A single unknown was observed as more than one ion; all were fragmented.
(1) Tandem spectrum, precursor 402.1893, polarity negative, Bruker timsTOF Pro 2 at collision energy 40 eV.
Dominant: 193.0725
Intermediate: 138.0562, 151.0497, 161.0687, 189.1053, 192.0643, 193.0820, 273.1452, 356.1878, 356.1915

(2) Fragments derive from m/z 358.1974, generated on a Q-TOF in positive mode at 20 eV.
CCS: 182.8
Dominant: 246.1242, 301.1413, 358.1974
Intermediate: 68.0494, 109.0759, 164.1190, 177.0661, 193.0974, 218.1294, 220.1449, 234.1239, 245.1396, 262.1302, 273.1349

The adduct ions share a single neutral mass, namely 357.1911 from 402.1893 as [M+HCOO]-; 357.1901 from 358.1974 as [M+H]+.
1. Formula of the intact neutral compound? C17H23N7O2
2. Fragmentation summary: from the [M+H]+ precursor, 301.1413 C14H17N6O2+; 273.1349 C14H17N4O2+; 262.1302 C12H16N5O2+; 246.1242 C13H16N3O2+; 193.0974 C10H13N2O2+
3. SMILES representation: Cc1c(C2C(C(=O)NCc3cnnn3C)CC(=O)N2C2CC2)cnn1C
